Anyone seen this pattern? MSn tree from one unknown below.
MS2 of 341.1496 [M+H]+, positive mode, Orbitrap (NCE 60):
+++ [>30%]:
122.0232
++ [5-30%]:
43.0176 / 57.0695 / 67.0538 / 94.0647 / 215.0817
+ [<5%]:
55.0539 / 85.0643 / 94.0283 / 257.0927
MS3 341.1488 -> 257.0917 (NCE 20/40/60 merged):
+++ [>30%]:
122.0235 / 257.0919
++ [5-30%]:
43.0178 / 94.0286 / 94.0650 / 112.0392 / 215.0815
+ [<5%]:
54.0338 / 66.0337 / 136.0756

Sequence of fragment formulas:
C19H21N2O4+ -(C5H8O)-> C14H13N2O3+
{"formula": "C19H20N2O4", "smiles": "CC(=O)c1cccc(NC(=O)c2ccc(OC3CCOCC3)nc2)c1"}
